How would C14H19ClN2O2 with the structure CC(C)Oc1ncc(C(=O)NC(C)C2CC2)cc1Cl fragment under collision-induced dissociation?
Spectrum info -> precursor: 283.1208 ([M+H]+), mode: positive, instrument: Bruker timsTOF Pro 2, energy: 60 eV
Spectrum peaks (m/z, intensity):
**ABUNDANT, > 30 %** 72.9840,127.9901 [C5H3ClNO+],155.9853 [C6H3ClNO2+]
**LESS ABUNDANT, 5–30 %** 86.0965 [C5H12N+],99.9953 [C4H3ClN+],111.9953 [C5H3ClN+]
**LOW ABUNDANCE, ≤ 5 %** 69.0695 [C5H9+],92.9977
